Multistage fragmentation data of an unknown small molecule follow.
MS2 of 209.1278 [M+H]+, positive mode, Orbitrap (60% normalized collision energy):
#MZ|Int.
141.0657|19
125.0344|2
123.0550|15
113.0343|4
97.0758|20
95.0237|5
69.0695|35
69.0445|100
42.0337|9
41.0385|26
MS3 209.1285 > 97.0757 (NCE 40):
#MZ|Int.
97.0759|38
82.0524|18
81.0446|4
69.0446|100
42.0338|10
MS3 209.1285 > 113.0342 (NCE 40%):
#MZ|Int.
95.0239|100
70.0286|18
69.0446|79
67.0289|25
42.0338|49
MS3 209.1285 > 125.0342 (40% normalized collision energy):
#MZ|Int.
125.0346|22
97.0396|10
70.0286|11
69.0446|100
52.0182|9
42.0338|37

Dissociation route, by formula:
C11H17N2O2+ -(C6H8O2)-> C5H9N2+
C11H17N2O2+ -(C7H12)-> C4H5N2O2+
C11H17N2O2+ -(C6H12)-> C5H5N2O2+
FORMULA: C11H16N2O2
SMILES: CCc1c(C(=O)O)cnn1C1CCCC1
NAME: 1-cyclopentyl-5-ethyl-1H-pyrazole-4-carboxylic acid
